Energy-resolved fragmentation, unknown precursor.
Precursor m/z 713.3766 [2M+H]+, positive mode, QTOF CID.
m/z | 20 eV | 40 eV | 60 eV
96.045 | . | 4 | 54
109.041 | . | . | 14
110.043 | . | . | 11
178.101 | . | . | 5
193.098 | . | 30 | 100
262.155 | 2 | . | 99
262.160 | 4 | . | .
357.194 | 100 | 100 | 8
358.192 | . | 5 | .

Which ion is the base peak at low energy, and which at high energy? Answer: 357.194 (C19H25N4O3+) and 193.098 (C10H13N2O2+), respectively.
1. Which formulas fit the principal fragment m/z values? 357.194 C19H25N4O3+; 262.155 C14H20N3O2+; 193.098 C10H13N2O2+; 109.041 C5H5N2O+; 96.045 C5H6NO+
2. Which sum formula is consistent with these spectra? C19H24N4O3
3. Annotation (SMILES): O(c1ccncc1)C1CCN(C(=O)c2cnn(C3CCOCC3)c2C)C1
